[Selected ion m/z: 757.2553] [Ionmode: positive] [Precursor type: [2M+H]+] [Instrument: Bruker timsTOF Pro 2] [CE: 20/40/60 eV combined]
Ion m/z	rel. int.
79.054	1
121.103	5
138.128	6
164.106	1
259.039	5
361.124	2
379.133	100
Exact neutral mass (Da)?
378.1249
Molecular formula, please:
C18H22N2O5S
Structure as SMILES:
O=C(O)c1ccc(S(=O)(=O)NCC(=O)N2C3CCC2CC2(CC2)C3)cc1
What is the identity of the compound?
4-[(2-{8-azaspiro[bicyclo[3.2.1]octane-3,1'-cyclopropan]-8-yl}-2-oxoethyl)sulfamoyl]benzoic acid
